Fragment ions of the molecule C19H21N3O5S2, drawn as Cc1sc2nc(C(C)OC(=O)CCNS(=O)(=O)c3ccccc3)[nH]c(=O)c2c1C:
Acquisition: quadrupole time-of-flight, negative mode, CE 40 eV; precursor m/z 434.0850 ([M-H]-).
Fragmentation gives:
92.0505	101
156.0124	999	C6H6NO2S-
179.0281	66	C8H7N2OS-
205.0440	796	C10H9N2OS-
223.0548	98	C10H11N2O2S-
277.0643	232	C13H13N2O3S-
CCS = 274.2
